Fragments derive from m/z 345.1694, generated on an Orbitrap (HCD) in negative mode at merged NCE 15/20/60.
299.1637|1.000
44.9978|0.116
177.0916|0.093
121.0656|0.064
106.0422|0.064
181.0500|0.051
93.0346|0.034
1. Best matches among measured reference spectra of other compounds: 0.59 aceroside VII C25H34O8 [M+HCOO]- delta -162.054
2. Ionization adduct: [M+HCOO]-
3. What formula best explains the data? C19H24O3
4. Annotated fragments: 299.1637 C19H23O3-, 177.0916 C11H13O2-, 121.0656 C8H9O-, 106.0422 C7H6O-, 93.0346 C6H5O-
5. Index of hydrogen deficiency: 8
6. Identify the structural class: Linear diarylheptanoids
7. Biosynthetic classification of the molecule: Shikimates and Phenylpropanoids; Diarylheptanoids; Linear diarylheptanoids
8. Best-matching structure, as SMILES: Oc1ccc(CCCCC(O)CCc2ccc(O)cc2)cc1
9. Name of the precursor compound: (+)-Centrolobol
10. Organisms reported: Parthenocissus tricuspidata, Acer maximowiczianum, Centrolobium tomentosum, Centrolobium sclerophyllum and 4 more
